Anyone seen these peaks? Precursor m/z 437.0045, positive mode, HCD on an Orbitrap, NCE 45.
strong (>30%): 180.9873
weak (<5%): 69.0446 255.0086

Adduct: [M+H]+
Formula: C20H15Cl3N2OS
Name: Sertaconazole
Smiles: Clc1ccc(C(Cn2ccnc2)OCc2csc3c(Cl)cccc23)c(Cl)c1
